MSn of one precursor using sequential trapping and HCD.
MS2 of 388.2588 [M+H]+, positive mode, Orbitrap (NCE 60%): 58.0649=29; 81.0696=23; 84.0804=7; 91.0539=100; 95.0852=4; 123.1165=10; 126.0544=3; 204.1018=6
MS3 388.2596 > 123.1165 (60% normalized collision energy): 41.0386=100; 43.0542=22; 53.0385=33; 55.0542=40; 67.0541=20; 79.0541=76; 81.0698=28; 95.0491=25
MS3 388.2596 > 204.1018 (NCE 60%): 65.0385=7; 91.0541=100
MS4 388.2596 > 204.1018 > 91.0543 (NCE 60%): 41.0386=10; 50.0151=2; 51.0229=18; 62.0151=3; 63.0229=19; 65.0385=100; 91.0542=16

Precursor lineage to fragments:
C22H34N3O3+ -(C13H19N3O3)-> C9H15+
C22H34N3O3+ -(C10H20N2O)-> C12H14NO2+ -(C5H7NO2)-> C7H7+
1. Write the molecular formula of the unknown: C22H33N3O3
2. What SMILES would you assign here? CC1OCC(=O)N(Cc2ccccc2)C1C(=O)NC1CC(C)(C)NC(C)(C)C1
